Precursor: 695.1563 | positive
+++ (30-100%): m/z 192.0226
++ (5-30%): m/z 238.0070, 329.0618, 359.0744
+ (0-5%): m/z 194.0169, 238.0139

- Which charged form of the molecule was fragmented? [2M+Na]+
- Neutral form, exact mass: 336.0832
- Neutral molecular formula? C17H17FO4S
- Annotated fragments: 329.0618 C16H15FNaO3S+, 238.0070 C9H8FNaO3S+, 194.0169 C8H8FNaOS+
- Proposed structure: COc1cccc(CS(=O)Cc2cc(F)cc3c2OCOC3)c1
- Which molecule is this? 6-fluoro-8-{[(3-methoxyphenyl)methanesulfinyl]methyl}-2,4-dihydro-1,3-benzodioxine
- Which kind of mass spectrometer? Bruker timsTOF Pro 2
- CE: 60 eV
- CCS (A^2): 241.9
